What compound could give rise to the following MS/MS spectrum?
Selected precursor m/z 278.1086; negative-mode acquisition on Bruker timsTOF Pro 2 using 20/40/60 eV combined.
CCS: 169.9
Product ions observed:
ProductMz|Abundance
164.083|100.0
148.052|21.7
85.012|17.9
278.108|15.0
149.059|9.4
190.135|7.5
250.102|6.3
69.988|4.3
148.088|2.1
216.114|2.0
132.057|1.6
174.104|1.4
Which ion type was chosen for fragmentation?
[M-H]-
Provide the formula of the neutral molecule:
C12H17N5OS
Structure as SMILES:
CCc1nnsc1C(=O)Nc1cc(C(C)(C)C)n[nH]1
Name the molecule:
N-(3-tert-butyl-1H-pyrazol-5-yl)-4-ethyl-1,2,3-thiadiazole-5-carboxamide
